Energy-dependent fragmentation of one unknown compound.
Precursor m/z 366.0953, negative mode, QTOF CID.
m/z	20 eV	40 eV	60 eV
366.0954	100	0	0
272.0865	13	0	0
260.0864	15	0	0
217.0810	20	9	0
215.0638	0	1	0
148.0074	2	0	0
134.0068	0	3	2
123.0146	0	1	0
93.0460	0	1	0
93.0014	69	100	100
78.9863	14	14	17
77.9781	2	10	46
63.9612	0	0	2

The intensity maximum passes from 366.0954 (C16H20N3O3S2-) at low energy to 93.0014 (C2H5O2S-) at high energy.
{"adduct": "[M-H]-", "fragments": "272.0865 C14H14N3OS-; 260.0864 C13H14N3OS-; 217.0810 C12H13N2S-; 93.0014 C2H5O2S-; 78.9863 CH3O2S-; 77.9781 CH2O2S-", "formula": "C16H21N3O3S2", "smiles": "CS(=O)(=O)CCNC(=O)N1CCC(c2nc3ccccc3s2)CC1"}
